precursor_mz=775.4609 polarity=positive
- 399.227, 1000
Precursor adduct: [2M+Na]+
Neutral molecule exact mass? 376.2362
MolecularFormula: C21H32N2O4
Elemental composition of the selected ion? C42H64N4NaO8+
Which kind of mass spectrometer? Bruker timsTOF Pro 2
Collision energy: 40 eV
Collision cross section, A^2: 280.7
